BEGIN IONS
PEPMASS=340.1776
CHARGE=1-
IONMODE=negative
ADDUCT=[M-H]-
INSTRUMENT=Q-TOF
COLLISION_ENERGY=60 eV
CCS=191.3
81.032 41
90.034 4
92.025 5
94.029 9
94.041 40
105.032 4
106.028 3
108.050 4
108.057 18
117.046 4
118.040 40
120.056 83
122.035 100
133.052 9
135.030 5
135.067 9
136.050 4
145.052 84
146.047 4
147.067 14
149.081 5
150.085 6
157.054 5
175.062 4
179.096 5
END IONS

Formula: C18H23N5O2
Smiles: COC1CC(c2ncn[nH]2)N(CC(=O)N2CCc3ccccc3C2)C1
